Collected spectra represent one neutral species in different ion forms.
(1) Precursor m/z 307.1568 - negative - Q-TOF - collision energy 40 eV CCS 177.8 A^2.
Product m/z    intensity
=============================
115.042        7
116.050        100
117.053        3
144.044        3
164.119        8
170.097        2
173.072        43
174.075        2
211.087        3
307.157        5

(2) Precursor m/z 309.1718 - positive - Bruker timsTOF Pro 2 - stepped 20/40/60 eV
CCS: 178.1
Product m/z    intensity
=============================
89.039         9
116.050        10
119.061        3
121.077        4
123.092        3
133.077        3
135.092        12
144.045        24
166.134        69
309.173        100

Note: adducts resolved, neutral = 308.1641 from 307.1568 as [M-H]-, 308.1645 from 309.1718 as [M+H]+.
1. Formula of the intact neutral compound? C18H20N4O
2. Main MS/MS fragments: from the [M+H]+ precursor, 166.134 C9H16N3+; 144.045 C9H6NO+; 135.092 C8H11N2+; 121.077 C7H9N2+; 116.050 C8H6N+
3. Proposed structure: CN(CC1CCc2nccn2C1)C(=O)c1cc2ccccc2[nH]1
